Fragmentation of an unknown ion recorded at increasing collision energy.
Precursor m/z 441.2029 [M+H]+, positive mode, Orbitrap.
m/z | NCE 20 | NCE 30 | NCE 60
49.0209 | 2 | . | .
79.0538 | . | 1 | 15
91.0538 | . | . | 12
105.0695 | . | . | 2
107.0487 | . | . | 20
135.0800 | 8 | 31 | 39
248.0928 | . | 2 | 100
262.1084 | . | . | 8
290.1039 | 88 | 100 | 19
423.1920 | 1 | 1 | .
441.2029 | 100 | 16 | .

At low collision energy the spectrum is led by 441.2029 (C25H25N6O2+); at high energy, 248.0928 (C14H10N5+) takes over.
{"fragments": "290.1039 C16H12N5O+, 248.0928 C14H10N5+, 135.0800 C9H11O+, 107.0487 C7H7O+, 91.0538 C7H7+, 79.0538 C6H7+", "formula": "C25H24N6O2", "smiles": "CCOc1cccc(CNC(=O)CCc2nnc3c4cc(-c5ccccc5)nn4ccn23)c1"}
